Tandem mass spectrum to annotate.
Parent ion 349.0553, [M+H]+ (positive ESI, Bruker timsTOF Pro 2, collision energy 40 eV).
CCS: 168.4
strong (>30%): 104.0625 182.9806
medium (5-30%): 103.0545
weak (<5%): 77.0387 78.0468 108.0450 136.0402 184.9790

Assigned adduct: [M+H]+. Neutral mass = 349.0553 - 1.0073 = 348.0480 Da.
The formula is C16H17BrN2O2 (+2.0 ppm, RDBE 9).
How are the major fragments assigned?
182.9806 C8H8Br+, loss of C8H10N2O2
108.0450 C6H6NO+, loss of C10H12BrNO
104.0625 C8H8+, loss of C8H10BrN2O2
103.0545 C8H7+, loss of C8H11BrN2O2
78.0468 C6H6+, loss of C10H12BrN2O2
Record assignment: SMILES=CN(CCc1ccc(Br)cc1)C(=O)c1cc(C2CC2)no1; formula=C16H17BrN2O2
